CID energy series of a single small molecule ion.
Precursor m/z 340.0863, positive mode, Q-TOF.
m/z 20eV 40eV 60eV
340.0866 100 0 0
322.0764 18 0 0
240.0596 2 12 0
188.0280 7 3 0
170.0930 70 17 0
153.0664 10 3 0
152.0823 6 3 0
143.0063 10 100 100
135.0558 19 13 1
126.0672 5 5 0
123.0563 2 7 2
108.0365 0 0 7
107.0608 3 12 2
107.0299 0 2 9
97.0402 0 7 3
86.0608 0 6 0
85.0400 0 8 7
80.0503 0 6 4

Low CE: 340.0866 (C15H16ClFN3O3+) most intense. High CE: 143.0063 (C7H5ClF+) most intense.
ADDUCT: [M+H]+
FRAGMENTS: 322.0764 C15H14ClFN3O2+, 240.0596 C12H12ClFNO+, 153.0664 C7H9N2O2+, 143.0063 C7H5ClF+, 135.0558 C7H7N2O+, 107.0608 C6H7N2+
FORMULA: C15H15ClFN3O3
NAME: 2-(3-chloro-4-fluorophenyl)-N-[(3S,4S)-4-(1H-pyrazol-4-yloxy)oxolan-3-yl]acetamide
SMILES: c1(CC(=O)NC2COCC2Oc2cn[nH]c2)ccc(F)c(Cl)c1
